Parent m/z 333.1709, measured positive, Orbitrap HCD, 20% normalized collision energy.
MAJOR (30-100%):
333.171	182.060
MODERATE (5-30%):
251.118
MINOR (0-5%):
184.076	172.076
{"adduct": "[M+H]+", "neutral_mass": "332.1637", "formula": "C20H20N4O", "fragments": "251.118 C16H15N2O+; 182.060 C12H8NO+", "rdbe": "13", "smiles": "Cc1cnn(C2CCN(C(=O)c3cncc(-c4ccccc4)c3)C2)c1"}
